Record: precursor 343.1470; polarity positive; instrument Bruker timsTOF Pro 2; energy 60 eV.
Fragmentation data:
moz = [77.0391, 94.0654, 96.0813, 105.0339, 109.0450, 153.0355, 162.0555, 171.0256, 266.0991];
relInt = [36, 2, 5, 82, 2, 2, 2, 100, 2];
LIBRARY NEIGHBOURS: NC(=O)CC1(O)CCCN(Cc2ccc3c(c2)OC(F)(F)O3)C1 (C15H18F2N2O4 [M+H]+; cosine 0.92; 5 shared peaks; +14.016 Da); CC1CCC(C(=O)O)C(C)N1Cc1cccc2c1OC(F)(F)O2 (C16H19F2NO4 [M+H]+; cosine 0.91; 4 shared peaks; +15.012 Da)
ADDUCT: [M+H]+
CANDIDATE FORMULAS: C11H26N4O4S2 (+0.5 ppm), C19H22N2O2S (-1.4 ppm), C16H20F2N2O4 (+1.8 ppm), C11H21ClF2N6O2 (+4.3 ppm), C14H28ClFN2S2 (+9.0 ppm); 64 CHNOPSFCl formulas within 10 ppm
FORMULA: C16H20F2N2O4
PRECURSOR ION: C16H21F2N2O4+
FRAGMENTS: 171.0256 C8H5F2O2+; 105.0339 C7H5O+; 96.0813 C6H10N+; 77.0391 C6H5+
DIAGNOSTIC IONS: 77.0391 = phenyl
SMILES: CNC(=O)CC1(O)CCCN(Cc2cccc3c2OC(F)(F)O3)C1
